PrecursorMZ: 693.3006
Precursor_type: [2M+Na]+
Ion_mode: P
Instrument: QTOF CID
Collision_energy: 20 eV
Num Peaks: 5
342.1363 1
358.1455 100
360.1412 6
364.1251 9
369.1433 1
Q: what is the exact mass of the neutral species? 335.1555
Chemical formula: C18H25NO3S
